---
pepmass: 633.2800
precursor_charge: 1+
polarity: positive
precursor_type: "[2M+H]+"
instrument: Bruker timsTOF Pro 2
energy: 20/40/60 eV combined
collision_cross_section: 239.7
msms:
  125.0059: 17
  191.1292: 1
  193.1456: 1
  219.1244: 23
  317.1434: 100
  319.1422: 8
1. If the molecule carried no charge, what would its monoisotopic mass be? 316.1358
2. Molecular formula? C16H20N4OS
3. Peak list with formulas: 317.1434 C16H21N4OS+, 219.1244 C11H15N4O+, 125.0059 C6H5OS+
4. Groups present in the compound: amide, piperidine, thiophene
5. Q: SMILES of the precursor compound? Cc1ccc(C(=O)N2CCC(c3nnc4n3CCC4)CC2)s1
